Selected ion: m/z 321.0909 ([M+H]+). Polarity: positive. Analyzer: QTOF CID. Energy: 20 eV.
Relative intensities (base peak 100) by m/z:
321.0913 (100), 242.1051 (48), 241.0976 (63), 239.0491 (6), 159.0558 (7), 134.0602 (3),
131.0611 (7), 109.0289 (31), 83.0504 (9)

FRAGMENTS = 242.1051 C14H14N2O2+; 241.0976 C14H13N2O2+; 159.0558 C9H7N2O+; 109.0289 C6H5O2+; 83.0504 C5H7O+
FORMULA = C15H16N2O4S
GROUPS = amide; aniline nitrogen; sulfonamide; benzene ring; furan
SMILES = Cc1occc1C(=O)Nc1cccc2c1CCN2S(C)(=O)=O
